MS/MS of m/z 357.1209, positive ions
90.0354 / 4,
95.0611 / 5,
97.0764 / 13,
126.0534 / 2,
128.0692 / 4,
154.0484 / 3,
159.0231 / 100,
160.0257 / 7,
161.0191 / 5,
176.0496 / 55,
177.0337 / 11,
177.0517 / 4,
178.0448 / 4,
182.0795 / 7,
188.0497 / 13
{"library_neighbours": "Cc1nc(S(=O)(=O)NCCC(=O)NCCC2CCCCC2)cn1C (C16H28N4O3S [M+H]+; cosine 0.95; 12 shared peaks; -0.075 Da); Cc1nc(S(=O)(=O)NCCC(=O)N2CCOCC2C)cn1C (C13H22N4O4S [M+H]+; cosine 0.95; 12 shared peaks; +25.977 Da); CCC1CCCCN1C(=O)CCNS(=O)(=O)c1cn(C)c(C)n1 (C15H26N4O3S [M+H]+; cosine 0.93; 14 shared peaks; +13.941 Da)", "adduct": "[M+H]+", "candidate_formulas": "C12H19F3N4O3S (+1.8 ppm), C10H21F5N4S2 (+2.4 ppm), C9H18ClFN8O4 (+3.6 ppm), C14H26ClFN2OS2 (-6.4 ppm); 99 CHNOPSFCl formulas within 10 ppm", "formula": "C12H19F3N4O3S", "fragments": "182.0795 C7H11F3NO+; 177.0337 C5H9N2O3S+; 154.0484 C5H7F3NO+; 128.0692 C4H9F3N+; 97.0764 C5H9N2+", "rdbe": "4", "smiles": "Cc1nc(S(=O)(=O)NCCC(=O)N(C)CCC(F)(F)F)cn1C", "name": "3-(1,2-dimethyl-1H-imidazole-4-sulfonamido)-N-methyl-N-(3,3,3-trifluoropropyl)propanamide", "instrument": "Bruker timsTOF Pro 2", "collision_energy": "40 eV", "ccs": "172.3"}
